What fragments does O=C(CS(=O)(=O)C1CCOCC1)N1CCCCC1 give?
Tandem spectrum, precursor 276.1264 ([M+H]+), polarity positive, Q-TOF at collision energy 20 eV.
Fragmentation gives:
strong (>30%): 128.108 276.127
medium (5-30%): 85.066 112.077 127.100 174.059 192.070
weak (<5%): 110.098
